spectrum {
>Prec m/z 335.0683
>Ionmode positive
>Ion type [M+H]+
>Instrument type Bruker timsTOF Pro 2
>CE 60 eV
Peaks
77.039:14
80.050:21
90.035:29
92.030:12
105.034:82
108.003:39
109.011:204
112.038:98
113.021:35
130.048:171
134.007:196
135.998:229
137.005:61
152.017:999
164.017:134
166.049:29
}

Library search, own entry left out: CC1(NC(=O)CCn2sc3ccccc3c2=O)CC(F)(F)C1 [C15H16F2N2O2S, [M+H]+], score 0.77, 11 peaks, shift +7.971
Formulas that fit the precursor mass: C13H13F3N2O3S (+3.4 ppm), C11H17ClF2O7 (-6.2 ppm), C8H12ClFN10S (-8.8 ppm), C12H12F6O4 (-8.8 ppm); 105 CHNOPSFCl formulas within 10 ppm
Top-ranked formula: C13H13F3N2O3S
Annotated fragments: 130.048 C3H7F3NO+, 113.021 C3H4F3O+, 112.038 C3H5F3N+
What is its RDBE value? 7
Give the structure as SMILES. O=C(CCn1sc2ccccc2c1=O)NCC(O)C(F)(F)F
